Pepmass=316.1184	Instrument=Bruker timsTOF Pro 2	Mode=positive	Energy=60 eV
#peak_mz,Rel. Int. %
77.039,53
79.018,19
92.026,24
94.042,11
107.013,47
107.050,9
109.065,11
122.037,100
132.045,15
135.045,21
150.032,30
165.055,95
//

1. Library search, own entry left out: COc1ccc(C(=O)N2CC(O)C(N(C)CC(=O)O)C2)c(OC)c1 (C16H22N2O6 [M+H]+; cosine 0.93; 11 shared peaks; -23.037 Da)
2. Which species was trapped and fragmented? [M+H]+
3. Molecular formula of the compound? C17H17NO5
4. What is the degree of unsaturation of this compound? 10
5. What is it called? 2-[3-(2,4-dimethoxybenzamido)phenyl]acetic acid
6. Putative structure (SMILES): O(C)c1ccc(C(=O)Nc2cccc(CC(=O)O)c2)c(OC)c1
